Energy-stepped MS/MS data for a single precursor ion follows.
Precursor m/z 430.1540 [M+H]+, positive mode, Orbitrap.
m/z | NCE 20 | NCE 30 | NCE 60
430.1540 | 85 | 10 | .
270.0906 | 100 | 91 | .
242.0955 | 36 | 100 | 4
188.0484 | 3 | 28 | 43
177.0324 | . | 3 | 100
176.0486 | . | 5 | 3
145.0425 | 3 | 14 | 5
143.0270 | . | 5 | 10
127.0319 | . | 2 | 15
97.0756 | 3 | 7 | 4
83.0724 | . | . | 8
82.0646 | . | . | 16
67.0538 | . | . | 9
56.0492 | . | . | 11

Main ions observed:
270.0906 C11H16N3O3S+; 242.0955 C10H16N3O2S+; 188.0484 C6H10N3O2S+; 145.0425 C5H9N2OS+; 143.0270 C5H7N2OS+; 82.0646 C5H8N+; 56.0492 C3H6N+
Determine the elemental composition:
C20H23N5O4S
What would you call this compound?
1-[(1-ETHYL-1H-IMIDAZOL-4-YL)SULFONYL]-N-[3-(1,2-OXAZOL-5-YL)PHENYL]PIPERIDINE-4-CARBOXAMIDE
Propose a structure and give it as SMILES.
CCn1cnc(S(=O)(=O)N2CCC(C(=O)Nc3cccc(-c4ccno4)c3)CC2)c1
